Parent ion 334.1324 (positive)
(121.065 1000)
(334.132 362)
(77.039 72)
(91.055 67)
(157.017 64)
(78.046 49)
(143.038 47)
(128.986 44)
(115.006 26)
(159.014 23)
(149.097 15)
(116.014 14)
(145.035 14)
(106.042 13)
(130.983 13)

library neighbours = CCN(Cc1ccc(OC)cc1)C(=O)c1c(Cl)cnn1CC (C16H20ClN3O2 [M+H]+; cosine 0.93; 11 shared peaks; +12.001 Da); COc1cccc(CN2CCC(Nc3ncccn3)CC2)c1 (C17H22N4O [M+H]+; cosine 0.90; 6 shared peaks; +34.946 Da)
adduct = [M+H]+
candidate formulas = C17H20ClN3O2 (+2.2 ppm), C14H24Cl2F3N (+4.0 ppm), C23H15N3 (-4.4 ppm); 59 CHNOPSFCl formulas within 10 ppm
formula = C17H20ClN3O2
diagnostic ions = 121.065 = methoxybenzyl, 91.055 = benzyl/tropylium, 77.039 = phenyl
rdbe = 9
groups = amide; methoxy; benzene ring; pyrazole; aryl chloride
smiles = CCn1ncc(Cl)c1C(=O)N(Cc1ccc(OC)cc1)C1CC1
instrument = Bruker timsTOF Pro 2
collision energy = stepped 20/40/60 eV
ccs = 177.5
